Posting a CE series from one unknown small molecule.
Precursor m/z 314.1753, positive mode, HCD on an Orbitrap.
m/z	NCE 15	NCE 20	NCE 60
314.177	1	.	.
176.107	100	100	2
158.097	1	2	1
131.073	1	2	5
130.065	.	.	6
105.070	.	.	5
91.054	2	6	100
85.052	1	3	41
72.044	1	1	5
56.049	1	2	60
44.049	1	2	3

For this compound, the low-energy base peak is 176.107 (C11H14NO+) and the high-energy base peak is 91.054 (C7H7+).
Precursor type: [M+H]+. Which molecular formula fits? C19H23NO3. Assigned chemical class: Benzenoids > Phenol ethers. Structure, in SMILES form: CCOc1ccccc1OC(c1ccccc1)C1CNCCO1. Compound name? Reboxetine.
